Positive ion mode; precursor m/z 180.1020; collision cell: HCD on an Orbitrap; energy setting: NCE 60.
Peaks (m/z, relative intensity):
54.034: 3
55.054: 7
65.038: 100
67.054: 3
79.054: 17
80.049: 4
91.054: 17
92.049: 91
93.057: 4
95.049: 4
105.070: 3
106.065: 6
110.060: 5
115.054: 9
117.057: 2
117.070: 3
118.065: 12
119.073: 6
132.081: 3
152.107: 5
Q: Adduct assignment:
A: [M+H]+
Q: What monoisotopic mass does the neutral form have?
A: 179.0946
Q: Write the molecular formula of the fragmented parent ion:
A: C10H14NO2+
Q: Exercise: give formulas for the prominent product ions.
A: 118.065 C8H8N+; 115.054 C9H7+; 92.049 C6H6N+; 91.054 C7H7+; 55.054 C4H7+
Q: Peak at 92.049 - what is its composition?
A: C6H6N+
Q: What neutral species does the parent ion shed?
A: C4H8O2 (C4H8O2) to 92.049
Q: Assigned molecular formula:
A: C10H13NO2
Q: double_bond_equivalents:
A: 5
Q: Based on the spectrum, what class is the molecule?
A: Pyridines and derivatives / Pyridinecarboxylic acids and derivatives
Q: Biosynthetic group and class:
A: Alkaloids / Nicotinic acid alkaloids / Pyridine alkaloids
Q: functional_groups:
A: carboxylic acid, pyridine
Q: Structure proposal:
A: CCCCc1ccc(C(=O)O)nc1
Q: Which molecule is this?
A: fusaric acid
Q: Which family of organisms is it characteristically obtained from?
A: Nectriaceae
